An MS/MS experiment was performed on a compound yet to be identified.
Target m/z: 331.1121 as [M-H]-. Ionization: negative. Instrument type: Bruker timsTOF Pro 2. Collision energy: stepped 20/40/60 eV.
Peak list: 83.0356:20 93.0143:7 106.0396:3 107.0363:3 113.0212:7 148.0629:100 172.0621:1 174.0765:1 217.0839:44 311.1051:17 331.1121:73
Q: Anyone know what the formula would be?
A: C15H14F2N6O
Q: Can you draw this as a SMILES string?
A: Cc1cc(NCCNC(=O)c2ccc(F)cc2F)n2ncnc2n1
